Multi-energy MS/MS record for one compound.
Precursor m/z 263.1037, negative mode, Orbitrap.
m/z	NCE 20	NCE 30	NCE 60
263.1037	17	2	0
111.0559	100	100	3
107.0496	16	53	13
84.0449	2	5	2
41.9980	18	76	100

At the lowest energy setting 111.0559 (C5H7N2O-) is the base peak; at the highest, 41.9980 (CNO-) is.
Determine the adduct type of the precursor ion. [M-H]-. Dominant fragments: 111.0559 C5H7N2O-, 107.0496 C7H7O-, 41.9980 CNO-. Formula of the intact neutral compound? C13H16N2O4. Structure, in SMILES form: O=C(O)C1CCCN(C(=O)OCc2ccccc2)N1.
